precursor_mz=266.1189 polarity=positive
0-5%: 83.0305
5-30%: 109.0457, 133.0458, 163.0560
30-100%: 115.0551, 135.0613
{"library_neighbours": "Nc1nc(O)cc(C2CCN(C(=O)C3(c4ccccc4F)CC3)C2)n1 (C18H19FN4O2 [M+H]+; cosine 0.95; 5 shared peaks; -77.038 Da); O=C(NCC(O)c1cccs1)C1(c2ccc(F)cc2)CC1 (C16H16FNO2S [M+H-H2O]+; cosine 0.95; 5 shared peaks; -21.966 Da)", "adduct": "[M+H]+", "formula": "C14H16FNO3", "diagnostic_ions": "109.0457 = fluorobenzyl", "rdbe": "7", "groups": "carboxylic acid; amide; benzene ring; aryl fluoride", "smiles": "CCN(CC(=O)O)C(=O)C1(c2ccccc2F)CC1", "instrument": "Bruker timsTOF Pro 2", "collision_energy": "20/40/60 eV combined", "ccs": "154.4"}
